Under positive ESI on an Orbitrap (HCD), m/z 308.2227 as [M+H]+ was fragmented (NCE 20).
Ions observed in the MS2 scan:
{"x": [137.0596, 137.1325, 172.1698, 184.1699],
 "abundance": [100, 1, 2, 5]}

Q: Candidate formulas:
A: C11H29N7OS (0.0 ppm), C15H30FNO4 (-1.5 ppm), C18H29NO3 (+2.2 ppm), C16H31F2NS (+2.9 ppm); 5 CHNOPSFCl formulas within 5 ppm
Q: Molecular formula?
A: C18H29NO3
Q: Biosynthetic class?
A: Alkaloids > Pseudoalkaloids
Q: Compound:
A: Dihydrocapsaicin
Q: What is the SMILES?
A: COc1cc(CNC(=O)CCCCCCC(C)C)ccc1O
Q: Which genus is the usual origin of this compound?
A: Capsicum
